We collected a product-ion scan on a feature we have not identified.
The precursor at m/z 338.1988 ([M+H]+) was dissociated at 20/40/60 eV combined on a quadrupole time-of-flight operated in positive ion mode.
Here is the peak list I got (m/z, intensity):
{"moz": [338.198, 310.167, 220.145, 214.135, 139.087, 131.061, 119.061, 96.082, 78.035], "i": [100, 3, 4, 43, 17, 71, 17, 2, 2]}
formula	C19H23N5O
smiles	C1CCN(Cc2cccc3nccn23)C(c2nnc(C3CCC3)o2)C1
